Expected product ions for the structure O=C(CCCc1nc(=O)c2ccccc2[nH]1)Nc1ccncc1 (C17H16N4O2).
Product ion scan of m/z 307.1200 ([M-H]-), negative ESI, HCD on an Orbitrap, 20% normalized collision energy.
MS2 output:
- +++ [above 30% of base peak]: 307.1191 [C17H15N4O2-]
- ++ [5-30%]: 93.0452 [C5H5N2-] 147.0556 [C8H7N2O-] 159.0556 [C9H7N2O-] 171.0554 [C10H7N2O-] 213.0659 [C12H9N2O2-]
